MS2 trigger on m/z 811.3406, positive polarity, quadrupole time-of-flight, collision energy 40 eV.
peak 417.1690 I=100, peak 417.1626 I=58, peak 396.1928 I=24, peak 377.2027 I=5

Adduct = [2M+Na]+
Neutral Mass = 394.1753
Formula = C20H22N6O3
